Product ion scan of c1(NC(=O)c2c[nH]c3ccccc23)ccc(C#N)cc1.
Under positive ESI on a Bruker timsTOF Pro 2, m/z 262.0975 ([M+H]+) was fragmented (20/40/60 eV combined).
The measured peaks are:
89.0389:14 91.0546:4 116.0501:32 118.0656:14 119.0629:3 144.0449:100 262.0986:16
